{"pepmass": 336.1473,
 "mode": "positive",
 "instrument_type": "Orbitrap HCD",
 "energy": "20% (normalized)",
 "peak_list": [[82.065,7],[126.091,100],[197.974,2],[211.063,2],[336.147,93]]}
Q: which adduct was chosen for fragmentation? [M+H]+
Computed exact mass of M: 335.1401
Predicted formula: C17H22ClN3O2
Which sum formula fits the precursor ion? C17H23ClN3O2+
What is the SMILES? O=C(CCC1CCNC1)NC1CCN(c2cccc(Cl)c2)C1=O
